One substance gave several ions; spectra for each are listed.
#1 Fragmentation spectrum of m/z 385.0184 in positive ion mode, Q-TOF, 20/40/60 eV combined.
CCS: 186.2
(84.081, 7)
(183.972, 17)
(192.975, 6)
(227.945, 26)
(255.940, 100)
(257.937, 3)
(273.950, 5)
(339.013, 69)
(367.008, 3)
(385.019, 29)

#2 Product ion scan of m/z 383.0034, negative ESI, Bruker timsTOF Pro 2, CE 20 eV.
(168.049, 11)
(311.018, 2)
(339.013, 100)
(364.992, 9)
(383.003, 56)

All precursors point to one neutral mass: 384.0111 from 385.0184 as [M+H]+; 384.0107 from 383.0034 as [M-H]-.
formula	C16H14Cl2N2O3S
fragments	from the [M-H]- precursor, 364.992 C16H11Cl2N2O2S-; 339.013 C15H13Cl2N2OS-
smiles	O=C(O)C1CCCCN1C(=O)c1csc(-c2ccc(Cl)c(Cl)c2)n1
name	(2R)-1-[2-(3,4-dichlorophenyl)-1,3-thiazole-4-carbonyl]piperidine-2-carboxylic acid
